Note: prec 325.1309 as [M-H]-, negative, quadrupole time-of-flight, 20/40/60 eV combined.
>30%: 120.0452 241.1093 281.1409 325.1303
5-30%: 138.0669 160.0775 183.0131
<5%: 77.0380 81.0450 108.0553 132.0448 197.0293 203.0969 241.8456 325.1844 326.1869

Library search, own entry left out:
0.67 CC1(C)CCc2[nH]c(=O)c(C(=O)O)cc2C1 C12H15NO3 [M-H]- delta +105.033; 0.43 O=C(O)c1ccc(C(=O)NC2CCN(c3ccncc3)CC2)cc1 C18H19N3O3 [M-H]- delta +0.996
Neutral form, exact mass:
326.1379
Assigned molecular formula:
C17H18N4O3
What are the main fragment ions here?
281.1409 C16H17N4O-, 241.1093 C13H13N4O-, 132.0448 C8H6NO-, 120.0452 C7H6NO-, 108.0553 C5H6N3-
Functional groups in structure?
carboxylic acid; amide; benzene ring
Structure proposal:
O=C(O)c1cccc(C(=O)NCc2nnc(C3CC3)n2C2CC2)c1
